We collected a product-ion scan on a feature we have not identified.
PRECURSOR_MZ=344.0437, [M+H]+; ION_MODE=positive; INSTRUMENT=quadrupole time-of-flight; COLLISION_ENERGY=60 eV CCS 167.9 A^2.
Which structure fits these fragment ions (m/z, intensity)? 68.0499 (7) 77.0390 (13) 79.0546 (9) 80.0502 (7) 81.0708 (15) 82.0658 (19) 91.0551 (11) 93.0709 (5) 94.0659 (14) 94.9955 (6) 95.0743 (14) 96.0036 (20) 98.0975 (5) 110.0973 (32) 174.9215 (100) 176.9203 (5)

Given [M+H]+, one obtains M = 344.0437 - 1.0073 = 343.0364 Da.
Allowing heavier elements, C13H18BrN3OS fits at +3.0 ppm (RDBE 6).
Subformula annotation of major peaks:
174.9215 C5H4BrS+, loss of C8H15N3O
110.0973 C7H12N+, loss of C6H7BrN2OS
96.0036 C5H4S+, loss of C8H15BrN3O
82.0658 C5H8N+, loss of C8H11BrN2OS
81.0708 C6H9+, loss of C7H10BrN3OS
Fragments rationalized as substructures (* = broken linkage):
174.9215 *Cc1ccsc1Br
110.0973 *C1CC12CCNCC2
96.0036 *Cc1ccsc1*
82.0658 *C1(*)CCNCC1
Hence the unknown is O=C(NCc1ccsc1Br)NC1CC12CCNCC2, corresponding to C13H18BrN3OS.
